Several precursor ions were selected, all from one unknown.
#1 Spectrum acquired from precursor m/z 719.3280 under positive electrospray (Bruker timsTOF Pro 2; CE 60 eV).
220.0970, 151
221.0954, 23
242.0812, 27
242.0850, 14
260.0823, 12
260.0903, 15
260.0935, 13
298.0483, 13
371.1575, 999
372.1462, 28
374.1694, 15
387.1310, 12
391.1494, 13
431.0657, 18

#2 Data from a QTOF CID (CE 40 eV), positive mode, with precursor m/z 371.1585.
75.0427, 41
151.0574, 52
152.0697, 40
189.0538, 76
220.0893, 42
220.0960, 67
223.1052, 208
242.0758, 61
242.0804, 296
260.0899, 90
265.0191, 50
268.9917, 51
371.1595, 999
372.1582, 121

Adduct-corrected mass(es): 348.1694 from 719.3280 as [2M+Na]+; 348.1693 from 371.1585 as [M+Na]+.
- Empirical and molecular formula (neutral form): C18H24N2O5
- Formula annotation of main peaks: from the [2M+Na]+ precursor, 371.1575 C18H24N2NaO5+; 220.0970 C12H14NO3+
- So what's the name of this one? 1-{2-[2-(2-methoxyphenyl)-N-methylacetamido]acetyl}piperidine-4-carboxylic acid
- Identify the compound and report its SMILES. COc1ccccc1CC(=O)N(C)CC(=O)N1CCC(C(=O)O)CC1
